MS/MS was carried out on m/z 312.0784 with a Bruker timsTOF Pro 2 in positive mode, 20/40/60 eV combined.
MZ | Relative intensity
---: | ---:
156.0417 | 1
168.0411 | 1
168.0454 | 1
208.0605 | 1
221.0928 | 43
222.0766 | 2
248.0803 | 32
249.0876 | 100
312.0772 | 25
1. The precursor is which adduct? [M+Na]+
2. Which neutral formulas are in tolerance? C6H17ClFN7OS (+1.4 ppm), C14H15N3O2S (+2.4 ppm), C9H15F4N3OS (+6.9 ppm), C16H16ClNO2 (+7.7 ppm); 39 CHNOPSFCl formulas within 10 ppm
3. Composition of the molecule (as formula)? C14H15N3O2S
4. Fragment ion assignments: 249.0876 C13H12N3NaO+, 248.0803 C13H11N3NaO+
5. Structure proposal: Cc1cnc(C(=O)Nc2ccccc2CS(C)=O)cn1
